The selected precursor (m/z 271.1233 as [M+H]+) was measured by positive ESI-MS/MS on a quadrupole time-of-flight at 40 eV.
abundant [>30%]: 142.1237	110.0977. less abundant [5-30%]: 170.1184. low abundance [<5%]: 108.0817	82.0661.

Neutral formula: C11H18N4O2S. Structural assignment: COCC1CCCN(CC(=O)Nc2nncs2)C1.
